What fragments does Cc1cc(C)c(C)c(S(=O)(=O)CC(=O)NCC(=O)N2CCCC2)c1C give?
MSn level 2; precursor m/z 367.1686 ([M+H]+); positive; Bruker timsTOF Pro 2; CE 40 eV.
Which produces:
strong (>30%): 72.081 [C4H10N+] 84.081 [C5H10N+] 112.077 [C6H10NO+] 129.103 [C6H13N2O+] 133.102 [C10H13+] 134.109 [C10H14+]
medium (5-30%): 119.086 [C9H11+] 169.098 [C8H13N2O2+]
